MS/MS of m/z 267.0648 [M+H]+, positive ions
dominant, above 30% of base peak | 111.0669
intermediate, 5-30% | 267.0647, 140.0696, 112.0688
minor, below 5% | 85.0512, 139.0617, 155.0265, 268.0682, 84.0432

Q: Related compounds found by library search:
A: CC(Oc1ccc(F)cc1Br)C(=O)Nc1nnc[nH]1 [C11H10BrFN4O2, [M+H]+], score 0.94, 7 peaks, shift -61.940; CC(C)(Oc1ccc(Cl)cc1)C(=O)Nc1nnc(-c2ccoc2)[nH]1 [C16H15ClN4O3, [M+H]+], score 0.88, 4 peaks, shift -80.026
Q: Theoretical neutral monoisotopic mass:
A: 266.0571
Q: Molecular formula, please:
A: C11H11ClN4O2
Q: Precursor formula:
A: C11H12ClN4O2+
Q: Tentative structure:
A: CC(Oc1ccccc1Cl)C(=O)Nc1nnc[nH]1
Q: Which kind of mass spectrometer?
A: Bruker timsTOF Pro 2
Q: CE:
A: 20 eV
Q: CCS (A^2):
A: 156.2
